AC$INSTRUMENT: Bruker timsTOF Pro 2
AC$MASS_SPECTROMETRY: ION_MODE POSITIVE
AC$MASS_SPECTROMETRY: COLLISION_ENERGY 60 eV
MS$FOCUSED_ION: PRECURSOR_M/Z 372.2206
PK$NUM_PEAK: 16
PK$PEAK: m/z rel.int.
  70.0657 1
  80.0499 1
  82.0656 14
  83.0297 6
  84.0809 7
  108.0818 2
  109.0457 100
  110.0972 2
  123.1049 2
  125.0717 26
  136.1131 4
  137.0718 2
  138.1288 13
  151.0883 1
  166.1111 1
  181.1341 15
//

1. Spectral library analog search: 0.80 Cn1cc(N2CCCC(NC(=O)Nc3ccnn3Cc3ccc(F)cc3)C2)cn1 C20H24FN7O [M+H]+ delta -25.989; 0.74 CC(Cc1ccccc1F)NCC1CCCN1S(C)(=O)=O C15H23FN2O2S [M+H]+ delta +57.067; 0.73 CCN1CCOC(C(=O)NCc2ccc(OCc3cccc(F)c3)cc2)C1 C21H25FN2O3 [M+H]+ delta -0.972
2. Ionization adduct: [M+H]+
3. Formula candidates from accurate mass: C20H26FN5O (+3.2 ppm), C17H30FN5OS (-5.9 ppm), C12H25F4N9 (-9.6 ppm); 41 CHNOPSFCl formulas within 10 ppm
4. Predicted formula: C20H26FN5O
5. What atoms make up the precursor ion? C20H27FN5O+
6. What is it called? 3-{1-[(4-fluorophenyl)methyl]-1H-pyrazol-5-yl}-1-[1-(2-methylprop-2-en-1-yl)piperidin-4-yl]urea
7. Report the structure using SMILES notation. c1cc(NC(=O)NC2CCN(CC(=C)C)CC2)n(Cc2ccc(F)cc2)n1
